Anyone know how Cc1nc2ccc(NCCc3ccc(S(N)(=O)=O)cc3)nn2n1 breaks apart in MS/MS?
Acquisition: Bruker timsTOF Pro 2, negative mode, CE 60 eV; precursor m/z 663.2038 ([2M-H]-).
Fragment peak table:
30-100%: m/z 170.028
5-30%: m/z 78.974,154.009
